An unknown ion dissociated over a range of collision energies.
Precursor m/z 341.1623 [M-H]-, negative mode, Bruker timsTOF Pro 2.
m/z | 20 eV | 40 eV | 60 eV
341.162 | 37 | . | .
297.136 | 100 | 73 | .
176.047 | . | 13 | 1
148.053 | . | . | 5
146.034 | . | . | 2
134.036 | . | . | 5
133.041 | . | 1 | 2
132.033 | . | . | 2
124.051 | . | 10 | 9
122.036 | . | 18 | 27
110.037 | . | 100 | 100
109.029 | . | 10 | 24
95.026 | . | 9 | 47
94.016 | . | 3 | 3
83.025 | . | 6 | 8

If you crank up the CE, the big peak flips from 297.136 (C16H17N4O2-) to 110.037 (C4H4N3O-).
- For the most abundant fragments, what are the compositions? 297.136 C16H17N4O2-; 176.047 C8H6N3O2-; 124.051 C5H6N3O-; 122.036 C5H4N3O-; 110.037 C4H4N3O-; 95.026 C4H3N2O-
- Top-ranked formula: C18H22N4O3
- Top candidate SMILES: CN1C(=O)CC(CNc2cncc(OCCO)n2)C1c1ccccc1
